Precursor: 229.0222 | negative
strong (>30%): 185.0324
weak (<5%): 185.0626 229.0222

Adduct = [M-H]-
Formula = C9H5F3N2O2
Neutral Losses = CO2 (carbon dioxide) to 185.0324
Rdbe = 7
Smiles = O=C(O)c1ccc2nc(C(F)(F)F)cn2c1
Instrument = Orbitrap ID-X
Collision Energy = 20% (normalized)
